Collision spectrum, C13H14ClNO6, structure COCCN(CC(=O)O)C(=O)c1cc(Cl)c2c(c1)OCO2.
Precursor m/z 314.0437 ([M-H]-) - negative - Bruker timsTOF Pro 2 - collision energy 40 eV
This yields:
+++ >30% | 159.033	150.996	124.980
++ 5-30% | 208.017	194.002	192.993	182.001	172.040	154.990	131.038	125.988	119.037
CCS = 177.1
